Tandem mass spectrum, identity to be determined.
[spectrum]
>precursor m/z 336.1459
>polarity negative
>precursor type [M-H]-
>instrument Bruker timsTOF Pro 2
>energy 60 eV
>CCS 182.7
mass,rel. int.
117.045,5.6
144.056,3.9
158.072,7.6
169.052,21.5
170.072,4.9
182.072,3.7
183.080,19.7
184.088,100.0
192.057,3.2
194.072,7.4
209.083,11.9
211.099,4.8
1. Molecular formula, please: C18H19N5O2
2. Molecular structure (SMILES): COC1CC(c2nc(-c3cccnc3)c[nH]2)N(C(=O)c2ccc[nH]2)C1
